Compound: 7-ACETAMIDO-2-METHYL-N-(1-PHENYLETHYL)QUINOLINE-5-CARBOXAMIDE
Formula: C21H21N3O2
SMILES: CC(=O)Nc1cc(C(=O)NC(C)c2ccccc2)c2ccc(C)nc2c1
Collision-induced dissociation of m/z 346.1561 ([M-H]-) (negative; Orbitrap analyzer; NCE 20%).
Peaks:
157.0762	38
199.0866	99
304.1442	77
310.1009	423
346.1550	999
